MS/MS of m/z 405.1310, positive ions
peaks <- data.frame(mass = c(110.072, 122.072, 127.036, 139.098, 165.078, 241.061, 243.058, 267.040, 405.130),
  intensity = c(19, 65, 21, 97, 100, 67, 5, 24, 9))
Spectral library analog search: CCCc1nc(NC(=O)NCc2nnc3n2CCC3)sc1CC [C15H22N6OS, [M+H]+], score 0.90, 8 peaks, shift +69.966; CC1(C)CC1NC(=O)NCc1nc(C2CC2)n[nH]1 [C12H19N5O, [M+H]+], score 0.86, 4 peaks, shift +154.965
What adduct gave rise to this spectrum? [M+H]+
Anyone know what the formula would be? C18H18F2N6OS
For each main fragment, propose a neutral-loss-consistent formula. 267.040 C12H9F2N2OS+, 241.061 C11H11F2N2S+, 165.078 C7H9N4O+, 139.098 C6H11N4+, 122.072 C6H8N3+
Going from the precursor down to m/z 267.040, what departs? C6H10N4
Give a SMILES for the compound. Cc1nc(NC(=O)NCc2nnc3n2CCC3)sc1Cc1ccc(F)cc1F
Instrument: Bruker timsTOF Pro 2
CE: 20/40/60 eV combined
CCS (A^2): 201.7
